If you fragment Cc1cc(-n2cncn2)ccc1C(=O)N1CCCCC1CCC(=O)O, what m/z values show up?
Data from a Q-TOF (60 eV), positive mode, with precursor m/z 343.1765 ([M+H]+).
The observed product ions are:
188.083=26 C10H10N3O+, 186.103=32, 186.067=233 C10H8N3O+, 174.067=36 C9H8N3O+, 173.095=68 C12H13O+, 159.079=1000 C11H11O+, 159.056=496, 158.072=361 C9H8N3+, 145.076=37, 132.045=150 C8H6NO+, 131.061=772, 118.041=44, 104.050=328 C7H6N+, 103.054=31 C8H7+, 91.055=38 C7H7+, 90.046=87 C7H6+, 89.039=207 C7H5+, 84.081=48 C5H10N+, 78.034=38 C5H4N+, 77.039=64 C6H5+
